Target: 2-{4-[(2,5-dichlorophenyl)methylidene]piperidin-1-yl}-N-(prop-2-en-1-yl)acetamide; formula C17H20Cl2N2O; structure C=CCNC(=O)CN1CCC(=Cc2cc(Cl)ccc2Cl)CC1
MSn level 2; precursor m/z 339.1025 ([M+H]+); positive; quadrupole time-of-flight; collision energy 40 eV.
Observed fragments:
- major, 30-100%: 254.050
- moderate, 5-30%: 95.073,158.977,190.054
- minor, 0-5%: 172.993,196.992,94.066,200.004,162.024
CCS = 187.2
